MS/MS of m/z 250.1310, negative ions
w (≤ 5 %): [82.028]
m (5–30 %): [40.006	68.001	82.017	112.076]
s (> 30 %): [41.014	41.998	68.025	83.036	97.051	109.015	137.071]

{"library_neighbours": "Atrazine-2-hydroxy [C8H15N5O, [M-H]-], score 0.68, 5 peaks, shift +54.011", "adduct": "[M-H]-", "candidate_formulas": "C11H17N5O2 (+0.2 ppm), C11H25NOS2 (+2.1 ppm), C6H18ClN9 (+3.6 ppm), C8H18FN5O3 (-4.3 ppm)", "formula": "C11H17N5O2", "fragments": "112.076 C6H10NO-, 109.015 C3HN4O-, 97.051 C3H5N4-, 83.036 C2H3N4-, 82.028 C2H2N4-, 68.025 C2H2N3-, 41.998 CNO-", "smiles": "N(C)C(=O)Cn1cnc(NC(=O)CCC2CC2)n1", "instrument": "Orbitrap ID-X", "collision_energy": "60% (normalized)"}
